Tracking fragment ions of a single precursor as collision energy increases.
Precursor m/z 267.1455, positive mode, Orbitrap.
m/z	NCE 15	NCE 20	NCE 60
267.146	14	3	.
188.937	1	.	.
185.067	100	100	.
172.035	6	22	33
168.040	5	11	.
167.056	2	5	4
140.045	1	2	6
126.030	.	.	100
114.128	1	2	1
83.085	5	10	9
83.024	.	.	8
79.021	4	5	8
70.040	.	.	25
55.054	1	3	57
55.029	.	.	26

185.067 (C6H9N4O3+) rules the low-energy spectrum, and 126.030 (C4H4N3O2+) rules the high-energy one.
1. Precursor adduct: [M+H]+
2. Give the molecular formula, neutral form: C12H18N4O3
3. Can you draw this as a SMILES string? CN(C(=O)c1[nH]c(=O)[nH]c(=O)c1N)C1CCCCC1
